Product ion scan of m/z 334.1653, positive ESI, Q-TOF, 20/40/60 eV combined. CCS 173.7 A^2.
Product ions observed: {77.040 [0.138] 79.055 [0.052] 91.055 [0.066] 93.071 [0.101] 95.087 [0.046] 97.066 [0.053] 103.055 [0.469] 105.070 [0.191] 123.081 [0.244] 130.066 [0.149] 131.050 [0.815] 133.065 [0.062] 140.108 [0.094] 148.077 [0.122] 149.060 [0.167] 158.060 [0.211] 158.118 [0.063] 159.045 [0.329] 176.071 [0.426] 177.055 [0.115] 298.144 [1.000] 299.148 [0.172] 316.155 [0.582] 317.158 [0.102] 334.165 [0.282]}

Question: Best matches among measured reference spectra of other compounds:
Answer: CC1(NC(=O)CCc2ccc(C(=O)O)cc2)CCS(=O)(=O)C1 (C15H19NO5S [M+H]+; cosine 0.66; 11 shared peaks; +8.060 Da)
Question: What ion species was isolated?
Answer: [M+H]+
Question: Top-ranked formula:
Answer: C18H23NO5
Question: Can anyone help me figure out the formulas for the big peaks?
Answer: 316.155 C18H22NO4+, 298.144 C18H20NO3+, 176.071 C10H10NO2+, 159.045 C10H7O2+, 158.060 C10H8NO+, 131.050 C9H7O+, 123.081 C8H11O+, 103.055 C8H7+
Question: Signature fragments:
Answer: 77.040 = phenyl
Question: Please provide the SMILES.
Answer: O=C(CCc1ccccc1C(=O)O)NC1CC(O)C12CCOCC2
